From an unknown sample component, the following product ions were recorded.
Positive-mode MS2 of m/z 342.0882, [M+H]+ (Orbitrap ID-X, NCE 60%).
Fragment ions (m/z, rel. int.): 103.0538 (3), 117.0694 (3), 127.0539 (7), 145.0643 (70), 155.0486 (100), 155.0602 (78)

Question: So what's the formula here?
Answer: C19H16ClNO3
Question: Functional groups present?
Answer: amide, methoxy, benzene ring, aryl chloride
Question: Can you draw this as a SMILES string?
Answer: COc1cc(OC)c(NC(=O)c2cccc3ccccc23)cc1Cl
